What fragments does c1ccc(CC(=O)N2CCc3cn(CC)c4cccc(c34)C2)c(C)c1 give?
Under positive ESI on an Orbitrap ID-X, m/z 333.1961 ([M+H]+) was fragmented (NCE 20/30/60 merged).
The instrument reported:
# m/z (Th)|height
56.0492|32
79.0538|22
84.0806|68
105.0695|690
129.0695|28
143.0726|50
144.0804|116
145.0882|45
146.0960|77
155.0724|29
156.0803|21
158.0961|61
172.1119|469
174.1276|174
184.1119|306
200.1305|36
201.1384|965
202.1225|21
333.1957|1000
